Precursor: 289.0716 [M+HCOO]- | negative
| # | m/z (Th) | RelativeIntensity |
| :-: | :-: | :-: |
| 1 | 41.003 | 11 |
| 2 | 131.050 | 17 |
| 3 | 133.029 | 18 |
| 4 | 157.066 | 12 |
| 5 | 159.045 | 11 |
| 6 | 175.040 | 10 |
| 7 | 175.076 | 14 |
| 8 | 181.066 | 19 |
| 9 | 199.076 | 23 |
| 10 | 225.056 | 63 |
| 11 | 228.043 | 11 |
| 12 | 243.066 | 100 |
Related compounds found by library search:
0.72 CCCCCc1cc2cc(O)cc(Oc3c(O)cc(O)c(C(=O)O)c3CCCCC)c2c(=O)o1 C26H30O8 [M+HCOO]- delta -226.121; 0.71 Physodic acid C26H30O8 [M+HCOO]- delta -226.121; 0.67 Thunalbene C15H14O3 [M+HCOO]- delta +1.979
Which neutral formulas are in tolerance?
C14H12O4 (-0.7 ppm), C7H12N6O2S (-3.5 ppm), C8H13N4O3P (+3.6 ppm), C7H18ClN2O3P (-3.9 ppm), C9H15F3O2S (-4.5 ppm); 12 CHNOPSFCl formulas within 5 ppm
Deduce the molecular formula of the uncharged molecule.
C14H12O4
Precursor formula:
C15H13O6-
Compound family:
Stilbenes
To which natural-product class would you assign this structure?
Shikimates and Phenylpropanoids > Stilbenoids
Compound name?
Gnetol
SMILES:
Oc1cc(O)cc(C=Cc2c(O)cccc2O)c1
Family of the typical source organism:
Gnetaceae
Which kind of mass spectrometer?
Orbitrap ID-X, MSn scans merged into one pseudo-MS2
Energy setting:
stepped or merged NCE 15/20/40/60
